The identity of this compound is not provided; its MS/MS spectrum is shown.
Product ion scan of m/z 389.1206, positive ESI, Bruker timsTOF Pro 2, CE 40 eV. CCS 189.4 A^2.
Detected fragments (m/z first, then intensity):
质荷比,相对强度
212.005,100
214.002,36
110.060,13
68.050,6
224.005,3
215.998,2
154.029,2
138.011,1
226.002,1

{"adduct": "[M+H]+", "neutral_mass": "388.1125", "formula": "C19H21ClN4OS", "groups": "thioether; benzene ring; aryl chloride", "smiles": "Cc1noc(C)c1CSc1nnc(-c2ccccc2Cl)n1C1CCCC1"}
